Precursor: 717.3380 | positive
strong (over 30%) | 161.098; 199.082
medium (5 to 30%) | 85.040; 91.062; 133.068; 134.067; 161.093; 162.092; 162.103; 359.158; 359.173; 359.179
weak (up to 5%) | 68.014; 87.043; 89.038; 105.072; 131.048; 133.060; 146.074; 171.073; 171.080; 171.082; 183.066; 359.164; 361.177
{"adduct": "[2M+H]+", "formula": "C18H22N4O4", "fragments": "199.082 C7H11N4O3+, 162.092 C10H12NO+, 161.098 C11H13O+", "smiles": "COc1cccc(C2(NC(=O)c3cn(C4COCC4O)nn3)CCC2)c1", "instrument": "Bruker timsTOF Pro 2", "collision_energy": "stepped 20/40/60 eV", "ccs": "260.3"}
